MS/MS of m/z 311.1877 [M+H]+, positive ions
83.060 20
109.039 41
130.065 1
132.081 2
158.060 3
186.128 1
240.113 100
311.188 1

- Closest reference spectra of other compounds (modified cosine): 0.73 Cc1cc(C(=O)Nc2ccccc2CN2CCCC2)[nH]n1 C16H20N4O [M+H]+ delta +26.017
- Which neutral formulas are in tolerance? C15H31FOS2 (+1.2 ppm), C10H24ClFN8 (+2.5 ppm), C18H22N4O (+3.4 ppm); 12 CHNOPSFCl formulas within 5 ppm
- Determine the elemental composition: C18H22N4O
- For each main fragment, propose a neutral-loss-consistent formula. 240.113 C14H14N3O+, 109.039 C5H5N2O+, 83.060 C4H7N2+
- How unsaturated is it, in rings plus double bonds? 10
- Substructure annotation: amide, secondary amine, benzene ring, pyrazole
- Best-matching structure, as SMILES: Cn1cc(C(=O)Nc2ccc(C3CC3NCC3CC3)cc2)cn1
- Which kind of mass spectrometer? Orbitrap ID-X
- CE: NCE 20%
